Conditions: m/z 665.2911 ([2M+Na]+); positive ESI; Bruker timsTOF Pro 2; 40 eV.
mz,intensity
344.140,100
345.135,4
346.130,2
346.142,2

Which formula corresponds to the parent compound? C16H23N3O2S.
